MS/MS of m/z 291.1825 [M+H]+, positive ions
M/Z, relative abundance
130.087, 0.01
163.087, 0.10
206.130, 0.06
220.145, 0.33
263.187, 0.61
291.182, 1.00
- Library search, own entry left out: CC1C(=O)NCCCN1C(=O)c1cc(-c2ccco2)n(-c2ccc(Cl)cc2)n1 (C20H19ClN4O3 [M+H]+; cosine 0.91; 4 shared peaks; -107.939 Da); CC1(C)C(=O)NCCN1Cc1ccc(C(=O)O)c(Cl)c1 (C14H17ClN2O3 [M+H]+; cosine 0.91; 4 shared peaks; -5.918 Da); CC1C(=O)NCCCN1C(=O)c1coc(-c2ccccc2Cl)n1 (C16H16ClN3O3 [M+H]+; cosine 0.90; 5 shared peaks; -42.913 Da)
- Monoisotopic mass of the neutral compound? 290.1743
- What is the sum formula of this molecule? C15H22N4O2
- Which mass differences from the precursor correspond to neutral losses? CO (carbon monoxide) to 263.187
- double_bond_equivalents: 7
- 2D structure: CC1C(=O)NCCCN1C(=O)c1ccn(C2CCCC2)n1
- Instrument: Bruker timsTOF Pro 2
- Energy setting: 20 eV
- Collision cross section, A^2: 167.4
